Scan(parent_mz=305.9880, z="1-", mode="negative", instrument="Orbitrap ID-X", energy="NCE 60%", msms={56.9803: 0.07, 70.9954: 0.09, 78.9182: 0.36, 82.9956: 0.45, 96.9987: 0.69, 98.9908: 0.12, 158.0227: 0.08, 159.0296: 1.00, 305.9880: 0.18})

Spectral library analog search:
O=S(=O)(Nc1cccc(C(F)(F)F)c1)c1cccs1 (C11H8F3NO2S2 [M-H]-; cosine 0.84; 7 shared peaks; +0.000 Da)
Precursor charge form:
[M-H]-
Which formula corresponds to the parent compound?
C12H10BrN3O2
Q: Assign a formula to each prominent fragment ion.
78.9182 Br-
Going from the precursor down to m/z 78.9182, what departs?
C12H9N3O2
Give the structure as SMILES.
CNc1oc(COc2ccc(Br)cc2)nc1C#N
Name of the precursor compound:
2-[(4-bromophenoxy)methyl]-5-(methylamino)-1,3-oxazole-4-carbonitrile
